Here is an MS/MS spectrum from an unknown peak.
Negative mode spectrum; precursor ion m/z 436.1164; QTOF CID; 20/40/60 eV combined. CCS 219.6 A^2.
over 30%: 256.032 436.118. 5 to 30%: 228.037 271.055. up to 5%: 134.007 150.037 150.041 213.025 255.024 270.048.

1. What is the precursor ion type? [M-H]-
2. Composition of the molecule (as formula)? C23H23N3O2S2
3. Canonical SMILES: CN(Cc1ccc(SC)cc1)Cc1nc2cc(-c3ccc(OC)cc3)sc2c(=O)[nH]1
